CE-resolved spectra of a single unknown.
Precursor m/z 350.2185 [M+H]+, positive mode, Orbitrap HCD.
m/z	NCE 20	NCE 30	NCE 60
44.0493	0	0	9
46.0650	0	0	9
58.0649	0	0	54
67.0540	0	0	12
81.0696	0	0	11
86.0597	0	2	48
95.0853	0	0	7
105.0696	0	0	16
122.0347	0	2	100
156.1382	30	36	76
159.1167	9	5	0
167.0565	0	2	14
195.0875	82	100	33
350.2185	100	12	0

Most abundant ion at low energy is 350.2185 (C17H28N5O3+); at high energy it is 122.0347 (C5H4N3O+).
Q: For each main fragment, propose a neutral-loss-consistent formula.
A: 195.0875 C8H11N4O2+, 167.0565 C6H7N4O2+, 156.1382 C9H18NO+, 122.0347 C5H4N3O+, 105.0696 C8H9+, 86.0597 C4H8NO+, 81.0696 C6H9+, 67.0540 C5H7+
Q: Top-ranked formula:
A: C17H27N5O3
Q: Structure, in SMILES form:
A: CN(C)C(=O)Cn1ccc(NC(=O)N2CCC3(CCOCC3)CC2)n1
